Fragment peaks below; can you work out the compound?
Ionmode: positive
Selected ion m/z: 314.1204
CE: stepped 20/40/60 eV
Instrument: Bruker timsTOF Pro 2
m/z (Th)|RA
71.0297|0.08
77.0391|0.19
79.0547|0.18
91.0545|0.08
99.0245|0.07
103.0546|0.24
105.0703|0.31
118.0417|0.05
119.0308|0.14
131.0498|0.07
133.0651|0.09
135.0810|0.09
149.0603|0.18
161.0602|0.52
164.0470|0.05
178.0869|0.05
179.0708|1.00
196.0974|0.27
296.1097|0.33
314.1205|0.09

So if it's [M+H]+, the molecule itself is 314.1204 - 1.0073 = 313.1131 Da.
Filtering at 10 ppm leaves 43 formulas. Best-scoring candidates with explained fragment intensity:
C15H17F2NO4 +1.8 ppm, 100%
C11H16FN7OS +3.2 ppm, 100%
C15H20FNO3S -5.3 ppm, 100%
C18H16FNO3 +5.4 ppm, 100%
C13H17ClFN5O +8.2 ppm, 100%
Candidates C15H17F2NO4 and C18H16FNO3 share identical fragment coverage; final call C15H17F2NO4 (+1.8 ppm, RDBE 7).
Fragment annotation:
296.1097 C15H16F2NO3+, loss of water (H2O)
179.0708 C10H11O3+, loss of C5H7F2NO
161.0602 C10H9O2+, loss of C5H9F2NO2
105.0703 C8H9+, loss of C7H9F2NO4
103.0546 C8H7+, loss of C7H11F2NO4
79.0547 C6H7+, loss of C9H11F2NO4
77.0391 C6H5+, loss of C9H13F2NO4; phenyl
Which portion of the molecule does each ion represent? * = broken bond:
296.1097 *C(=O)c1ccc(CCNC(=O)C2C(C)C2(F)F)c(OC)c1
179.0708 *CCc1ccc(C(=O)O)cc1OC
161.0602 *CCc1ccc(C(*)=O)cc1OC
Everything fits rac-4-(2-{[(1R,3S)-2,2-difluoro-3-methylcyclopropyl]formamido}ethyl)-3-methoxybenzoic acid, C15H17F2NO4, SMILES COc1cc(C(=O)O)ccc1CCNC(=O)C1C(C)C1(F)F.
